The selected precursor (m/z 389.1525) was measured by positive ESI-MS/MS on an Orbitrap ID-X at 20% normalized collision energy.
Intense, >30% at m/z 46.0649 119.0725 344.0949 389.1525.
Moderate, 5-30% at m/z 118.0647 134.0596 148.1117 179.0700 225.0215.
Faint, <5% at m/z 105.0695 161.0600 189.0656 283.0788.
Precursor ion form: [M+H]+. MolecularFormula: C20H24N2O4S. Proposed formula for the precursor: C20H25N2O4S+. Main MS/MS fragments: 344.0949 C18H18NO4S+; 119.0725 C8H9N+; 46.0649 C2H8N+. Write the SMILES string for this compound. CN(C)C(CNS(=O)(=O)c1cc(C(=O)O)cc2c1CCC2)c1ccccc1.
